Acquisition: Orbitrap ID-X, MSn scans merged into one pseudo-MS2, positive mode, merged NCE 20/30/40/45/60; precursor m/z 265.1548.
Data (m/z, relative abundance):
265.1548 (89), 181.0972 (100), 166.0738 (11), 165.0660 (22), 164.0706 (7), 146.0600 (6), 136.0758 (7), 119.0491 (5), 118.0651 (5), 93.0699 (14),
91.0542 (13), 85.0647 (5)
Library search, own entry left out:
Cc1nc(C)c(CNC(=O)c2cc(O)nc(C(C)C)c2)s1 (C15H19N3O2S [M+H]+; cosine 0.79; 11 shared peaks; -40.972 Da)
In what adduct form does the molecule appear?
[M+H]+
Formulas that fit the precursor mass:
C14H20N2O3 (+0.5 ppm), C7H20N8OS (-2.1 ppm), C11H21FN2O4 (-3.8 ppm); 6 CHNOPSFCl formulas within 5 ppm
Molecular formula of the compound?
C14H20N2O3
Can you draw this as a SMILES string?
C1OCCC1(C)NC(=O)c1cc(C(C)C)[nH]c(=O)c1
